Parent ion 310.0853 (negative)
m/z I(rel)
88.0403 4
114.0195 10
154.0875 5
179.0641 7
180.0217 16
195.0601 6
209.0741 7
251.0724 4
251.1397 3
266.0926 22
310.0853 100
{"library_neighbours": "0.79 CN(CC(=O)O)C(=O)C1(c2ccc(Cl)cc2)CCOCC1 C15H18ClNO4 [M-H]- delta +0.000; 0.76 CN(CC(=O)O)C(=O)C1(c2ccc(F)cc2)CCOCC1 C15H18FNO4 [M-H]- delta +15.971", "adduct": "[M-H]-", "candidate_formulas": "C15H18ClNO4 (+0.5 ppm), C11H16F3N3O2S (+3.4 ppm), C16H19ClFNS (+4.8 ppm); 49 CHNOPSFCl formulas within 10 ppm", "formula": "C15H18ClNO4", "smiles": "CN(CC(=O)O)C(=O)C1(c2ccccc2Cl)CCOCC1", "name": "2-{1-[4-(2-chlorophenyl)oxan-4-yl]-N-methylformamido}acetic acid", "instrument": "Bruker timsTOF Pro 2", "collision_energy": "20 eV", "ccs": "177.8"}
